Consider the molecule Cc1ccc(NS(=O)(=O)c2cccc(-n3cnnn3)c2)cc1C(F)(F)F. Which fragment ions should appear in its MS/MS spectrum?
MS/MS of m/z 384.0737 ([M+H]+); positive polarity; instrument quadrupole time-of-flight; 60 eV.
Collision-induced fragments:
M [5-30%]: 174.0534 [C8H7F3N+] 175.0603 117.0452 106.0656 [C7H8N+]
S [above 30% of base peak]: 127.0359 [C7H5F2+] 118.0535 119.0608
